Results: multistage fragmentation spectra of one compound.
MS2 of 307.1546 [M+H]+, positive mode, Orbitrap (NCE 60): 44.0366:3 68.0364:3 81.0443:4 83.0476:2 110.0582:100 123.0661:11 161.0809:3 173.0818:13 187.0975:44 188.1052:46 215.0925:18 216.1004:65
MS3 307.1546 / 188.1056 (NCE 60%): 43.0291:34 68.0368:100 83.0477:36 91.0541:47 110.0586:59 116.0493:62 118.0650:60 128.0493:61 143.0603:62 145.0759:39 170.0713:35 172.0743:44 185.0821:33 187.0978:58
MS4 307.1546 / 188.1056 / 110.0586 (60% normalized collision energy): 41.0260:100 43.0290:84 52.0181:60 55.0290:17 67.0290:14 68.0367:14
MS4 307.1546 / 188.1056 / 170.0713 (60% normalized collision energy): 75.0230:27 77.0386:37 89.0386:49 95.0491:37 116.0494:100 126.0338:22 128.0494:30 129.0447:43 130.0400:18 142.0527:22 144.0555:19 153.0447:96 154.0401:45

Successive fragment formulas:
C18H19N4O+, minus C8H7O gives C10H12N4+, minus C6H6 gives C4H6N4+
C18H19N4O+, minus C8H7O gives C10H12N4+, minus H4N gives C10H8N3+
- What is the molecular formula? C18H18N4O
- Canonical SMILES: Nc1ncc(Cc2ccc(OCc3ccccc3)cc2)c(N)n1
- Compound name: 5-[(4-Benzyloxy)benzyl]-2,4-diaminopyrimidine
